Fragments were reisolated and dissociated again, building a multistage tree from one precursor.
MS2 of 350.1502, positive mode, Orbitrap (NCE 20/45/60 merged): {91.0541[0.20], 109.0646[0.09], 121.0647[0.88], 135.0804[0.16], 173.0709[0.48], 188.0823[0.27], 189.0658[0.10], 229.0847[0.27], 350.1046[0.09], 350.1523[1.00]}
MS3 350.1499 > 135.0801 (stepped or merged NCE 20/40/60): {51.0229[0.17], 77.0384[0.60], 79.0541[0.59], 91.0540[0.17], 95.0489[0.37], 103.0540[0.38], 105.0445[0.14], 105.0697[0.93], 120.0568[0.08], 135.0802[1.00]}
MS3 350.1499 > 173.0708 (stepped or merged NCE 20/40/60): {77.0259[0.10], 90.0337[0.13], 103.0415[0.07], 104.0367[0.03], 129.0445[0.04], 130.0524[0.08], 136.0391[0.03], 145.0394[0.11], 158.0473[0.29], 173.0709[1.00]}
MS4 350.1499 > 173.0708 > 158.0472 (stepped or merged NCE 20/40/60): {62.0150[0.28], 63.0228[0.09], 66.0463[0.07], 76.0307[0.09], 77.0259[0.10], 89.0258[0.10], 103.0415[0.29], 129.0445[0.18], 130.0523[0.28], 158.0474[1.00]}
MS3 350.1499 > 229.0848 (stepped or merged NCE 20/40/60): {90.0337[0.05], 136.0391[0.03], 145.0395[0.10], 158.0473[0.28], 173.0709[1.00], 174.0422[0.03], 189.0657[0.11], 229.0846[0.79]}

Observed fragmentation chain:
C20H20N3O3+ -(C11H9N3O2)-> C9H11O+
C20H20N3O3+ -(C10H11NO2)-> C10H9N2O+ -(CH3)-> C9H6N2O+
ADDUCT: [M+H]+
FORMULA: C20H19N3O3
SMILES: n1oc(CCc2ccccc2OC)nc1-c1ccc2oc(CC)nc2c1
